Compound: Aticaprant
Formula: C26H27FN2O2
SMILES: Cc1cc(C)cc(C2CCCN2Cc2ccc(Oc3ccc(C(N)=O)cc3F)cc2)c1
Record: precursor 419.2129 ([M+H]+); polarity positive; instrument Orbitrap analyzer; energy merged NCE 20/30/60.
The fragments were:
153.0697 23
173.0763 76
174.1279 53
244.0773 999
419.2136 133
